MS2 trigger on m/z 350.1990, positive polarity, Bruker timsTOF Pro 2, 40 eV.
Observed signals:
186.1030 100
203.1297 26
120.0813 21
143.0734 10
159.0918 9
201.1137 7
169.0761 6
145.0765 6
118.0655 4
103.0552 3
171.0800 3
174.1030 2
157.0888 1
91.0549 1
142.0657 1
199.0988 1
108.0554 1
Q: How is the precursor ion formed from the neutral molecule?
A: [M+H]+
Q: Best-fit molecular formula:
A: C20H23N5O
Q: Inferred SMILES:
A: C(c1ccccc1)C(N)C(=O)NCc1ccc(-n2nc(C)cc2C)nc1
